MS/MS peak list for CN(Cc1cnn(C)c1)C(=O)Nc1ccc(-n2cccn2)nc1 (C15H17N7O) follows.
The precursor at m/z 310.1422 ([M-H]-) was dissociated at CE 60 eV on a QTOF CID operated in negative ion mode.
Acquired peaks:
>30%	81.0465 [C4H5N2-]
5-30%	159.0714, 159.0683 [C8H7N4-], 158.0595, 158.0364, 134.0350 [C6H4N3O-], 107.0487, 91.0306 [C5H3N2-]
